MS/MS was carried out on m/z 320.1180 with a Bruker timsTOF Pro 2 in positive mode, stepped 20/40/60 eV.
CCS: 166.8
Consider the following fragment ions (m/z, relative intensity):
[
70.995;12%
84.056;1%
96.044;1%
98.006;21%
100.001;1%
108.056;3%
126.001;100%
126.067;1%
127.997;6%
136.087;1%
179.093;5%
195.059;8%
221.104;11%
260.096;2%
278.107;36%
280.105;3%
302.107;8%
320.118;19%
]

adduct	[M+H]+
formula	C14H17N5O2S
groups	amide, pyrrolidine, pyrazole, thiazole
smiles	CC(=O)Nc1ccn(C2CCN(C(=O)c3scnc3C)C2)n1
name	N-{1-[1-(4-methyl-1,3-thiazole-5-carbonyl)pyrrolidin-3-yl]-1H-pyrazol-3-yl}acetamide
